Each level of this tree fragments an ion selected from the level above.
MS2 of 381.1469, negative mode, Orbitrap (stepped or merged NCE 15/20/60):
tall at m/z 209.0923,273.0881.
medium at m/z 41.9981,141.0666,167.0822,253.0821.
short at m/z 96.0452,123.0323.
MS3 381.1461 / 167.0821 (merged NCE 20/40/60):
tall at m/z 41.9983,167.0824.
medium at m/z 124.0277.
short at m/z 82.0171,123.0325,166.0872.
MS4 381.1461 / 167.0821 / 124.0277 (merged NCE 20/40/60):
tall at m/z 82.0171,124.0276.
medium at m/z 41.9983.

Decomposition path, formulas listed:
C18H22FN2O6-, minus C10H11FO4 gives C8H11N2O2-, minus C3H7 gives C5H4N2O2-
Adduct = [M-H]-
Formula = C18H23FN2O6
Smiles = CC(C)C(NC(=O)OCc1ccccc1)C(=O)NC(CC(=O)O)C(=O)CF
